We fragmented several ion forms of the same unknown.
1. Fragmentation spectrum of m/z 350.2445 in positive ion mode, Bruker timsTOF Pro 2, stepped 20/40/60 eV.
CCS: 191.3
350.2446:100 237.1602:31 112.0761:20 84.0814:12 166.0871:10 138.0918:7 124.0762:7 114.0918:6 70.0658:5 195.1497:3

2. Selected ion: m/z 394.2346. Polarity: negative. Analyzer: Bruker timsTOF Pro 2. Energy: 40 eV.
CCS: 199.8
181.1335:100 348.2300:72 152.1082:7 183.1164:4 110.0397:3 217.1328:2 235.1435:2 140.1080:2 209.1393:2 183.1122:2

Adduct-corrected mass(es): 349.2372 from 350.2445 as [M+H]+, 349.2364 from 394.2346 as [M+HCOO]-.
Molecular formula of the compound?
C19H31N3O3
Peak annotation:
from the [M+HCOO]- precursor, 348.2300 C19H30N3O3-; 181.1335 C10H17N2O-; 152.1082 C9H14NO-
Structure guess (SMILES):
O=C(NCC1CC1)C1CCCN(C(=O)C2CN(C3CCOCC3)C2)C1
